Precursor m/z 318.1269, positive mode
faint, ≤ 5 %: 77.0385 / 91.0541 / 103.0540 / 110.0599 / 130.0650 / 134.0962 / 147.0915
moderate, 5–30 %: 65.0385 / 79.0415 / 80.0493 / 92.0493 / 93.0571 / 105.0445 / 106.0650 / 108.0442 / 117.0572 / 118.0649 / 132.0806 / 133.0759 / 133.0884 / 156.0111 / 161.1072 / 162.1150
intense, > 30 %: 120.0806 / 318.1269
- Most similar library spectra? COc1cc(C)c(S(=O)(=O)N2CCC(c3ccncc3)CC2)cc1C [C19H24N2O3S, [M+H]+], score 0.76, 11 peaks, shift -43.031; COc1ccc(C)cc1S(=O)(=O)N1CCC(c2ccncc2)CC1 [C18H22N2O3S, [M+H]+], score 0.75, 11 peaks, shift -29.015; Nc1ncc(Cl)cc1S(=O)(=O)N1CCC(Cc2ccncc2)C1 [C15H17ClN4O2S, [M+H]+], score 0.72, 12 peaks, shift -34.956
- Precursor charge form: [M+H]+
- Neutral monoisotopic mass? 317.1198
- Formula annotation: C16H19N3O2S
- Which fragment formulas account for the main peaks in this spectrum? 162.1150 C10H14N2+, 161.1072 C10H13N2+, 133.0759 C8H9N2+, 132.0806 C9H10N+, 120.0806 C8H10N+
- Notes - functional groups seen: aniline nitrogen; sulfonamide; benzene ring; pyridine; piperidine
- Canonical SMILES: N1(S(=O)(=O)c2ccc(N)cc2)CCCCC1c1cccnc1
- Which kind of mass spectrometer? Orbitrap ID-X, MSn scans merged into one pseudo-MS2
- CE: stepped or merged NCE 20/40/45/60
